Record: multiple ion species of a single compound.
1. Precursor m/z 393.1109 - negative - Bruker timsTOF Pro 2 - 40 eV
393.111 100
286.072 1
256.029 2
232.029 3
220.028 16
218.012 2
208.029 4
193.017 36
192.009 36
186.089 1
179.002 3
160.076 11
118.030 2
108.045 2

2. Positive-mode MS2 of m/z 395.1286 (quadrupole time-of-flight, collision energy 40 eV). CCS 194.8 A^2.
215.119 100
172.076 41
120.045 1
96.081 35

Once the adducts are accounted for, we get 394.1182 from 393.1109 as [M-H]-, 394.1213 from 395.1286 as [M+H]+.
1. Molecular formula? C21H19ClN4O2
2. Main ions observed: from the [M+H]+ precursor, 215.119 C13H15N2O+, 172.076 C11H10NO+, 96.081 C6H10N+
3. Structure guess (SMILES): O=c1[nH]c(CN2CCC(c3nc4ccccc4o3)CC2)nc2ccc(Cl)cc12
